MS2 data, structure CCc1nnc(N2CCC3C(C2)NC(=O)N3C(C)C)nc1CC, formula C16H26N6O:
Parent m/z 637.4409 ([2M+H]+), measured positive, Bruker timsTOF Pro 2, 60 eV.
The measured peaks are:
MAJOR: 319.225 [C16H27N6O+]
MODERATE: 277.177 [C13H21N6O+] 260.151 [C13H18N5O+] 217.144 [C12H17N4+]
MINOR: 291.219 209.139
CCS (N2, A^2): 242.0
